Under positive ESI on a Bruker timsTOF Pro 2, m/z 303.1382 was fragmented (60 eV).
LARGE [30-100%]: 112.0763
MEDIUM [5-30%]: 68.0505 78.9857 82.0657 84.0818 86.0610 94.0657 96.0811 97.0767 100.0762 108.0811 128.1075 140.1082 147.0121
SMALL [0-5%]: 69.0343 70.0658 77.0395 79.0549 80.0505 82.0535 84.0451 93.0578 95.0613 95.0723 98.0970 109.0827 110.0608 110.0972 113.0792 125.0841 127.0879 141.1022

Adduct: [M+H]+
Formula: C13H22N2O4S
Groups: amide, tertiary amine, morpholine
Smiles: C1CN(C2(CNC(=O)C3(S(C)(=O)=O)CC3)CC2)CCO1
